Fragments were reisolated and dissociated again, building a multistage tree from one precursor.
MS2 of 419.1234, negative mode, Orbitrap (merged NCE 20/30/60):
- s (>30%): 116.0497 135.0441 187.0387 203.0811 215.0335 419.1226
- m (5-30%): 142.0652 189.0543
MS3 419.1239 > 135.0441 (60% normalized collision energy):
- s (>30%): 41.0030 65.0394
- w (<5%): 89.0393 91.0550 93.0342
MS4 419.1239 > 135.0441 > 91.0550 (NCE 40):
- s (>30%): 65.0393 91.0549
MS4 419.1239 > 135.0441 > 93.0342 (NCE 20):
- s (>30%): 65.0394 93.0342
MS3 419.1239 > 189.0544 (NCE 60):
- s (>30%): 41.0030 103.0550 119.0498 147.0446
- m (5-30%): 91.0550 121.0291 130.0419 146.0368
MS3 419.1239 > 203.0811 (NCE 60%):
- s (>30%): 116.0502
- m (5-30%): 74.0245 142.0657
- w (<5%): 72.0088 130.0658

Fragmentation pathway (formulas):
C23H19N2O6- -(C15H12N2O4)-> C8H7O2- -(CO2)-> C7H7-
C23H19N2O6- -(C15H12N2O4)-> C8H7O2- -(C2H2O)-> C6H5O-
C23H19N2O6- -(C12H10N2O3)-> C11H9O3-
C23H19N2O6- -(C12H8O4)-> C11H11N2O2-
- Adduct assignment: [M-H]-
- Molecular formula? C23H20N2O6
- Please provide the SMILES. Cc1c(CC(=O)NC(Cc2c[nH]c3ccccc23)C(=O)O)c(=O)oc2cc(O)ccc12
- Give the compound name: EiM07-20340
